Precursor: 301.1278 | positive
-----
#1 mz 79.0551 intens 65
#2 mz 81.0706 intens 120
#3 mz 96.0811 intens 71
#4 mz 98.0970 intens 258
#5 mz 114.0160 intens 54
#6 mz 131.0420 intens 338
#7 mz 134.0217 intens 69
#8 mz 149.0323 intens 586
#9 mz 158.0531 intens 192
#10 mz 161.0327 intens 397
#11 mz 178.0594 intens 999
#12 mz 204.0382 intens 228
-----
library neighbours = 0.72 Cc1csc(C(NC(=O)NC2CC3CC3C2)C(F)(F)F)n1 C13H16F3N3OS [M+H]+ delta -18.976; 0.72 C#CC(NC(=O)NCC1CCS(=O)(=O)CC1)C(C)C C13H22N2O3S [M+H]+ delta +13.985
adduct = [M+H-CH3OH]+
neutral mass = 332.1460
candidate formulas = C13H26F2O5S (-0.5 ppm), C14H19F3N4O2 (+2.2 ppm), C11H20N6O6 (+6.9 ppm), C9H26ClN6O3P (-7.6 ppm), C9H17F5N8 (-8.7 ppm); 50 CHNOPSFCl formulas within 10 ppm
formula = C14H19F3N4O2
precursor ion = C13H16F3N4O+
fragments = 204.0382 C7H5F3N3O+, 178.0594 C6H7F3N3+, 161.0327 C6H4F3N2+, 149.0323 C5H4F3N2+, 131.0420 C5H5F2N2+, 98.0970 C6H12N+, 96.0811 C6H10N+, 81.0706 C6H9+
groups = methoxy, urea, pyrimidine, trifluoromethyl
smiles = COC(C)(CNC(=O)NCc1nccc(C(F)(F)F)n1)C1CC1
name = 3-(2-cyclopropyl-2-methoxypropyl)-1-{[4-(trifluoromethyl)pyrimidin-2-yl]methyl}urea
instrument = Bruker timsTOF Pro 2
collision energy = 40 eV
ccs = 162.6
